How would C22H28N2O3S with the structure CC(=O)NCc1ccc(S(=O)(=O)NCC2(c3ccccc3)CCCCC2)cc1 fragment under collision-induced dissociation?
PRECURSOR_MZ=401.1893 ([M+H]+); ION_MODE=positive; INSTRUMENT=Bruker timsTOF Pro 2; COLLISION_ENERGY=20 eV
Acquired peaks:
231.061 7%; 229.065 100%; 214.036 2%; 212.038 38% "C9H10NO3S+"; 173.133 39% "C13H17+"; 164.071 4%; 148.076 4% "C9H10NO+"; 117.070 3% "C9H9+"; 105.070 18% "C8H9+"; 95.086 10% "C7H11+"; 91.054 36% "C7H7+"; 81.070 5% "C6H9+"
CCS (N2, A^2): 192.1
